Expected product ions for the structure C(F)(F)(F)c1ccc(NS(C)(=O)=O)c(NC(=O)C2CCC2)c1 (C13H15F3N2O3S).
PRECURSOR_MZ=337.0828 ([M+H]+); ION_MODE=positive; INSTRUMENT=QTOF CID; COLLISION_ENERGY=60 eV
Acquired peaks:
# m/z | intensidad
107.056 | 65
107.061 | 91
135.026 | 53
175.048 | 177
176.056 | 1000
203.041 | 60
203.048 | 55
213.059 | 63
Ion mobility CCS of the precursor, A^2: 172.0
